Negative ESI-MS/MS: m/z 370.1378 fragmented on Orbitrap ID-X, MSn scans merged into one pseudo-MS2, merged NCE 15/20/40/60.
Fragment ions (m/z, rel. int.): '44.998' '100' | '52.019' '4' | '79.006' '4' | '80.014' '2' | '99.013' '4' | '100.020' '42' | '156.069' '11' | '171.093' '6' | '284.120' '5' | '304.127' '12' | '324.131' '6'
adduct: [M+HCOO]-
candidate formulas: C14H23N5S2 (+0.3 ppm), C13H25ClFN3OS (+1.6 ppm), C16H18F3N3O (-1.8 ppm), C13H19N5O5 (+3.0 ppm); 18 CHNOPSFCl formulas within 5 ppm
formula: C16H18F3N3O
fragments: 304.127 C16H16F2N3O-, 156.069 C10H8N2-, 100.020 C4H3FNO-
rdbe: 8
smiles: Cn1nccc1-c1ccc(CCNC(=O)CCC(F)(F)F)cc1
